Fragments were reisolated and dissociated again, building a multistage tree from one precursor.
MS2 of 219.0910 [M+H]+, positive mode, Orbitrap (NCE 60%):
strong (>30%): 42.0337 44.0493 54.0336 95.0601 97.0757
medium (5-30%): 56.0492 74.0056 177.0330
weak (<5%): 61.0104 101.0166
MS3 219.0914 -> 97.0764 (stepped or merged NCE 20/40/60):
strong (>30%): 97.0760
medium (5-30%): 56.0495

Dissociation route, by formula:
C7H15N4O2S+ -(C2H6N2O2S)-> C5H9N2+
Formula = C7H14N4O2S
Smiles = Cc1nc(S(=O)(=O)NCCN)cn1C
